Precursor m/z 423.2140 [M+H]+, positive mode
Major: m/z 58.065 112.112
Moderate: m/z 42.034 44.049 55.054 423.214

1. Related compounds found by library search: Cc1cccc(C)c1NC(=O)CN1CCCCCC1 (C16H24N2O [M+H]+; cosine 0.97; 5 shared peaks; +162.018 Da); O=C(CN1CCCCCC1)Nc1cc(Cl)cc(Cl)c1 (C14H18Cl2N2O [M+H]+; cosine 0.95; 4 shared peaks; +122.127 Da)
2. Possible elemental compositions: C22H26N6O3 (+0.2 ppm), C14H27F5N6O3 (+0.6 ppm), C20H28F2N6S (+0.7 ppm), C11H31FN8O6S (-1.0 ppm), C19H32F2N2O4S (+3.9 ppm); 59 CHNOPSFCl formulas within 5 ppm
3. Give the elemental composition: C22H26N6O3
4. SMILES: O=C(CN1CCCCCC1)Nc1ccc(NC(=O)Cn2nc3ccccn3c2=O)cc1
5. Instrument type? Orbitrap ID-X, MSn scans merged into one pseudo-MS2
6. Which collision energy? stepped or merged NCE 20/30/40/60
